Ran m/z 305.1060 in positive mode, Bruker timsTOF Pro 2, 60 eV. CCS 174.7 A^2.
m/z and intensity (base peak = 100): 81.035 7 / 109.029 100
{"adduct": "[M+H]+", "formula": "C16H17ClN2O2", "smiles": "Cc1ccoc1C(=O)N1CCN(c2cccc(Cl)c2)CC1"}
